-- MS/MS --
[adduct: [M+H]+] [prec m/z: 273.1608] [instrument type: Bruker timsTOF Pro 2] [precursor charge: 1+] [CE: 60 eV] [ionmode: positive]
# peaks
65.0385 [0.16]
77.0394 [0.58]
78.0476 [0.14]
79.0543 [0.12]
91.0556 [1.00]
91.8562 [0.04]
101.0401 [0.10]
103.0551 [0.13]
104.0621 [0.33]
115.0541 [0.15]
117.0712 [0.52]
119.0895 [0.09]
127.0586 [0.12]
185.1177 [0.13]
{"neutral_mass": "272.1525", "formula": "C16H20N2O2", "rdbe": "8", "smiles": "CCc1ncoc1C(=O)N(C)CCc1ccccc1C"}
